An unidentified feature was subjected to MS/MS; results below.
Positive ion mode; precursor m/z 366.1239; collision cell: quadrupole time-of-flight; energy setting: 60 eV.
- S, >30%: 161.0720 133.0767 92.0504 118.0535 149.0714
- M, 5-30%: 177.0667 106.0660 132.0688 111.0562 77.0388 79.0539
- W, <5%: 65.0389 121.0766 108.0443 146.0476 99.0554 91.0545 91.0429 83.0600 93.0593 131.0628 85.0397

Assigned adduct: [M+H]+. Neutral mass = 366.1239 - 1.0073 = 365.1166 Da.
103 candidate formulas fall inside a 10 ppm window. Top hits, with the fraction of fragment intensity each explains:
C15H16F5N3O2 +1.0 ppm, 100%
C16H15N9S -1.3 ppm, 100%
C10H14F3N9O3 -1.5 ppm, 100%
C15H19N5O4S +2.3 ppm, 100%
Fragment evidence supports C15H19N5O4S and C16H15N9S equally; accepted formula C15H19N5O4S at +2.3 ppm with RDBE 9.
Explaining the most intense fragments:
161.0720 C9H9N2O+, loss of C6H11N3O3S
149.0714 C8H9N2O+, loss of C7H11N3O3S
133.0767 C8H9N2+, loss of C7H11N3O4S
132.0688 C8H8N2+, loss of C7H12N3O4S
118.0535 C7H6N2+, loss of C8H14N3O4S
111.0562 C5H7N2O+, loss of C10H13N3O3S
92.0504 C6H6N+, loss of C9H14N4O4S
The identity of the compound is C1NC(=O)N2CCN(S(=O)(=O)c3ccc4c(c3)n(C)c(=O)n4C)CC12, formula C15H19N5O4S.
